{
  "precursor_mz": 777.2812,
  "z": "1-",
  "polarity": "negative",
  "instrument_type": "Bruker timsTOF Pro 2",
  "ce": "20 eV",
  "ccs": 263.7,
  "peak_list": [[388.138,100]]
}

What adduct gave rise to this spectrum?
[2M-H]-
Calculate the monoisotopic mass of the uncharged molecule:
389.1450
Elemental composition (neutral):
C18H22F3NO5
